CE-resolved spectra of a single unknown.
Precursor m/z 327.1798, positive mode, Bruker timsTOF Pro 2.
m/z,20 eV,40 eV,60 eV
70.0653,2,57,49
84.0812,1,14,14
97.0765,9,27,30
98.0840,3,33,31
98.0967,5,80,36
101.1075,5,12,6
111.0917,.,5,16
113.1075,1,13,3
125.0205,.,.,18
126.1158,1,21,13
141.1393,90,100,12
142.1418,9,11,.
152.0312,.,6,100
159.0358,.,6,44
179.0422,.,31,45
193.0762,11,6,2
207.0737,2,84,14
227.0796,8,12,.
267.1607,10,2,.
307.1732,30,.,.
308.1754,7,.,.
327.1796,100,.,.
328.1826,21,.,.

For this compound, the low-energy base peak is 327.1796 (C16H22F3N4+) and the high-energy base peak is 152.0312 (C8H4F2N+).
1. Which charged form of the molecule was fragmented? [M+H]+
2. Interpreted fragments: 307.1732 C16H21F2N4+, 267.1607 C16H19N4+, 227.0796 C11H10F3N2+, 207.0737 C11H9F2N2+, 179.0422 C9H5F2N2+, 152.0312 C8H4F2N+, 141.1393 C8H17N2+, 126.1158 C7H14N2+
3. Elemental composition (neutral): C16H21F3N4
4. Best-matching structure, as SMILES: CC(CN1CCN(C)CC1)Nc1cc(C#N)ccc1C(F)(F)F
